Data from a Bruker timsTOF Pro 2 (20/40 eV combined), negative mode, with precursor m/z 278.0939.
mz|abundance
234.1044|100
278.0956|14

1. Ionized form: [M-H]-
2. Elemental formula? C16H13N3O2
3. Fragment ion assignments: 234.1044 C15H12N3-
4. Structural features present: carboxylic acid; benzene ring; pyridine; pyrazole
5. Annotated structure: Cn1cc(C=Cc2ccc3cc(C(=O)O)ccc3n2)cn1
